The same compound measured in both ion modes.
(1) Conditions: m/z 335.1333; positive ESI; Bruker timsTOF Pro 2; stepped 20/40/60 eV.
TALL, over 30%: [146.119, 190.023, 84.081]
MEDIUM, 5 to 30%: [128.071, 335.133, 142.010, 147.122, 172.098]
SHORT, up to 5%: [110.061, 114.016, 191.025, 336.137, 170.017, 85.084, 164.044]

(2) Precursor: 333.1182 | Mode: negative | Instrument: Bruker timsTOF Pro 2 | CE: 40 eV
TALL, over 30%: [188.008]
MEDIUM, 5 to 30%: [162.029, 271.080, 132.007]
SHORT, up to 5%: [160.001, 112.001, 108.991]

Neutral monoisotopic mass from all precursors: 334.1260 from 335.1333 as [M+H]+, 334.1255 from 333.1182 as [M-H]-.
{"formula": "C13H17F3N4O3", "fragments": "from the [M-H]- precursor, 271.080 C11H10F3N4O-; 188.008 C6HF3N3O-; 162.029 C5H3F3N3-; 132.007 C5HF3N-; 112.001 C5F2N-", "smiles": "FC(F)(F)c1ccc(NC(=O)N2CCCC(OCCO)C2)nn1"}
